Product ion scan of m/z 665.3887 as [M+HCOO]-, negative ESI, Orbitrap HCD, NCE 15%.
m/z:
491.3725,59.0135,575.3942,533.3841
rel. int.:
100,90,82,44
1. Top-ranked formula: C35H56O9
2. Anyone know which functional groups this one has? carboxylic acid; ester; alcohol; steroid-type tetracycle
3. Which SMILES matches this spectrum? C=C(C)C(O)CCC(C)(O)C1(O)CCC2(C)C1C(OC(C)=O)CC1C3(C)CCC(OC(=O)CC(=O)O)C(C)(C)C3CCC12C
4. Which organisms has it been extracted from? Betula pendula
